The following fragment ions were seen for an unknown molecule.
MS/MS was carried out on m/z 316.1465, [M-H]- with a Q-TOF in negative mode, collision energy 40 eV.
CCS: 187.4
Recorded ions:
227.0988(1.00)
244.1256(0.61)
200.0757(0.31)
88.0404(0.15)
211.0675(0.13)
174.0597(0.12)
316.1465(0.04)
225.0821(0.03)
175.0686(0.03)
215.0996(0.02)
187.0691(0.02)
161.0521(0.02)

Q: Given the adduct [M-H]-, what is the neutral mass? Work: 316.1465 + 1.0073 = 317.1538 Da.
Of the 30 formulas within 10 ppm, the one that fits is C17H20FN3O2 (-0.6 ppm, RDBE 9).
Fragments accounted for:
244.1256 C14H15FN3-, loss of C3H4O2
227.0988 C14H12FN2-, loss of C3H7NO2
225.0821 C14H10FN2-, loss of C3H9NO2
211.0675 C13H8FN2-, loss of C4H11NO2
200.0757 C12H9FN2-, loss of C5H10NO2
174.0597 C10H7FN2-, loss of C7H12NO2
88.0404 C3H6NO2-, loss of C14H13FN2
Substructure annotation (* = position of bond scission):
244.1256 *N1CCCCC1c1nc(-c2cccc(F)c2)c[nH]1
227.0988 *CCCCC(*)c1nc(-c2cccc(F)c2)c[nH]1
200.0757 *CCC(*)c1nc(-c2cccc(F)c2)c[nH]1
174.0597 *C(*)c1nc(-c2cccc(F)c2)c[nH]1
Answer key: 1-{2-[4-(3-fluorophenyl)-1H-imidazol-2-yl]piperidin-1-yl}-2-methoxyethan-1-one (C17H20FN3O2); SMILES COCC(=O)N1CCCCC1c1nc(-c2cccc(F)c2)c[nH]1
